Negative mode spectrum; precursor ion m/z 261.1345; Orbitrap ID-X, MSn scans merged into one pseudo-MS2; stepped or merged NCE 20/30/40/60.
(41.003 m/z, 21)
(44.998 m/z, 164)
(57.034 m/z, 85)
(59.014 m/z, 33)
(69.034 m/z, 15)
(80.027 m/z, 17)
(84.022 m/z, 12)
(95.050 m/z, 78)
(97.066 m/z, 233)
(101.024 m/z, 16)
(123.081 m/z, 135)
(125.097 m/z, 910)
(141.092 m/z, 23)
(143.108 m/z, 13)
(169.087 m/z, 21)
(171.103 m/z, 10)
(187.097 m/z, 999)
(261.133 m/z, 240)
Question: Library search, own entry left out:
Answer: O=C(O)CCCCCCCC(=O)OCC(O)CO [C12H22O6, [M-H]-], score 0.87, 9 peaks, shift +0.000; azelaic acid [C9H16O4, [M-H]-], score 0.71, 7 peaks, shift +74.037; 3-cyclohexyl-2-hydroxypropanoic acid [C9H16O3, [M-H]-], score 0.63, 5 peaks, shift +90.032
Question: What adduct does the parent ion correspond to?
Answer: [M+HCOO]-
Question: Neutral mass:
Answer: 216.1362
Question: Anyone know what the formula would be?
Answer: C11H20O4
Question: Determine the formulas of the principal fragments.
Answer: 187.097 C9H15O4-, 125.097 C8H13O-, 123.081 C8H11O-, 97.066 C6H9O-, 95.050 C6H7O-, 59.014 C2H3O2-, 57.034 C3H5O-, 44.998 CHO2-
Question: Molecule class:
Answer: Lipids and lipid-like molecules > Fatty Acyls > Fatty alcohols
Question: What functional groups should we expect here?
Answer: lactone; alcohol
Question: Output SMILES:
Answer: CCCCCC(O)C1CC(CO)OC1=O
